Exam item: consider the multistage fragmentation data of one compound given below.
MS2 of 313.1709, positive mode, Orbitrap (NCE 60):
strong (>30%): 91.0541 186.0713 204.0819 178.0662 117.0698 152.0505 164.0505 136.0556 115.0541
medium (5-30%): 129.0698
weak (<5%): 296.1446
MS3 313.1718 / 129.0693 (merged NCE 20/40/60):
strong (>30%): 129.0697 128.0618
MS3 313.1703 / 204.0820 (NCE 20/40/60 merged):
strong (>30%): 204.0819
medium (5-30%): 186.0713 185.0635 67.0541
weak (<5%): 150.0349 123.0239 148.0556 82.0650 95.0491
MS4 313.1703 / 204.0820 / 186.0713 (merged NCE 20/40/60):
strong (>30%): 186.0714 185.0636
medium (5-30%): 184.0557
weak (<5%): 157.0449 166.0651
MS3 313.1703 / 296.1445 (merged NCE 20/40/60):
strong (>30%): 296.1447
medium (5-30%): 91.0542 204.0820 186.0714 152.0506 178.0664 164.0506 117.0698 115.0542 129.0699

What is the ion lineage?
C19H22FN2O+, minus C9H13FN2O gives C10H9+
C19H22FN2O+, minus C7H11N gives C12H11FNO+, minus H2O gives C12H9FN+
C19H22FN2O+, minus H3N gives C19H19FNO+
- State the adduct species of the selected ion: [M+H]+
- Neutral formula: C19H21FN2O
- Which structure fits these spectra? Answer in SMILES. NC(=O)c1c(F)cccc1N1CCC(Cc2ccccc2)CC1
